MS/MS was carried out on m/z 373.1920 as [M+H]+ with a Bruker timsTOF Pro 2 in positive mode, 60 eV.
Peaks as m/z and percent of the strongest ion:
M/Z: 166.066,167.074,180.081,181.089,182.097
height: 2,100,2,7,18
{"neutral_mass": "372.1838", "precursor_ion": "C24H25N2O2+", "fragments": "182.097 C13H12N+, 181.089 C13H11N+, 167.074 C12H9N+", "formula": "C24H24N2O2", "rdbe": "14", "groups": "amide; benzene ring; pyridine", "smiles": "Cc1ccc(C(NC(=O)COc2ccc3c(c2)CCC3)c2ccccn2)cc1"}
